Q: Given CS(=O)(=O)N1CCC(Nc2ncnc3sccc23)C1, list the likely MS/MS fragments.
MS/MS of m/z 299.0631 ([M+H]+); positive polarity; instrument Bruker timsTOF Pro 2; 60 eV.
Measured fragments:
70.0660 [16]  135.0017 [42]  136.0090 [24]  151.0327 [100]  152.0289 [53]  176.0283 [40]  178.0438 [98]  190.0440 [19]
Ion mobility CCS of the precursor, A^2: 162.1
